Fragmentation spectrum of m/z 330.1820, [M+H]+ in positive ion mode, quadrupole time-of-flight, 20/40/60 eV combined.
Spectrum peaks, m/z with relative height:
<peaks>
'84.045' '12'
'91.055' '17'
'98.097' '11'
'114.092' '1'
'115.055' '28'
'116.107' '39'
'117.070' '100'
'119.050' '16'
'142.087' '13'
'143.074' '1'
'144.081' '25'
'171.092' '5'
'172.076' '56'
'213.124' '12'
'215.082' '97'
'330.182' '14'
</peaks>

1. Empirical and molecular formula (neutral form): C18H23N3O3
2. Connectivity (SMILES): Cc1ccc(-c2nc(CNC(=O)N3CC(C)OC(C)C3)co2)cc1
